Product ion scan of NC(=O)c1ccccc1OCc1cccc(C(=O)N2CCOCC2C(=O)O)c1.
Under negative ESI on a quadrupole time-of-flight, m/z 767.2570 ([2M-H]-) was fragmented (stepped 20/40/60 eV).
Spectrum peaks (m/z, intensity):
strong (>30%): 383.126 [C20H19N2O6-]
medium (5-30%): 270.078 339.136 [C19H19N2O4-]
weak (<5%): 120.045 [C7H6NO-] 136.040 [C7H6NO2-] 252.068 [C15H10NO3-]
CCS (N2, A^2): 263.6
